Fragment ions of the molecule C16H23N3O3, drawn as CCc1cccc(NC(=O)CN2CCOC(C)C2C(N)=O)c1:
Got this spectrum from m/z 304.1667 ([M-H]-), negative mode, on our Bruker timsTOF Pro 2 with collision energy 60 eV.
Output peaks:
**high** 120.0803 [C8H10N-]
**mid** 105.0598 [C7H7N-], 120.0768
